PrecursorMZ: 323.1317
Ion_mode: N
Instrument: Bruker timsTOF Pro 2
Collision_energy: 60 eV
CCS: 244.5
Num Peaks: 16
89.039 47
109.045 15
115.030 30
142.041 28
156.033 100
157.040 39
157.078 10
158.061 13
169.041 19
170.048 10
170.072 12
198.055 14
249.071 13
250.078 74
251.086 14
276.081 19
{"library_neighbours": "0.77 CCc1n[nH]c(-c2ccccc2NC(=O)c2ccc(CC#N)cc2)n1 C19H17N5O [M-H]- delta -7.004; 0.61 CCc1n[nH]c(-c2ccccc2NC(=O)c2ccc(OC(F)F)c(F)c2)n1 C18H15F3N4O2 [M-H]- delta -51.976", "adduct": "[M-H]-", "candidate_formulas": "C18H17FN4O (+1.0 ppm), C15H18F2N4O2 (-2.5 ppm), C8H21ClN10S (+9.2 ppm); 46 CHNOPSFCl formulas within 10 ppm", "formula": "C18H17FN4O", "fragments": "198.055 C10H6N4O-, 170.072 C10H8N3-, 157.078 C10H9N2-, 142.041 C8H4N3-, 109.045 C7H6F-, 89.039 C7H5-", "name": "N-[2-(3-ethyl-1H-1,2,4-triazol-5-yl)phenyl]-3-fluoro-4-methylbenzamide", "smiles": "CCc1n[nH]c(-c2ccccc2NC(=O)c2ccc(C)c(F)c2)n1"}
